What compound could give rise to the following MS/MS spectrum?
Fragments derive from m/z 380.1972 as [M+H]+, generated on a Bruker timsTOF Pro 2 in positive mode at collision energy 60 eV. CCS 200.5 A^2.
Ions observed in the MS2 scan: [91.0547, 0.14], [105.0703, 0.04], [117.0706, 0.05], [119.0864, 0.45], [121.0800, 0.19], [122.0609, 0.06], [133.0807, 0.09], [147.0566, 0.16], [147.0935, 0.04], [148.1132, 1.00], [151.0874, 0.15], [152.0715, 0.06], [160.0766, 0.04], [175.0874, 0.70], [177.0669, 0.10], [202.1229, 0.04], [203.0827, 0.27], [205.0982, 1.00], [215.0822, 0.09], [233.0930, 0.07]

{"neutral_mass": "379.1896", "precursor_ion": "C22H26N3O3+", "fragments": "205.0982 C11H13N2O2+; 203.0827 C11H11N2O2+; 175.0874 C10H11N2O+; 148.1132 C10H14N+; 119.0864 C9H11+", "formula": "C22H25N3O3", "rdbe": "12", "groups": "amide; lactam; benzene ring; pyridine", "smiles": "Cc1cc(C)c(N2CC(C(=O)Nc3cnc4c(c3)COCC4)CC2=O)c(C)c1"}
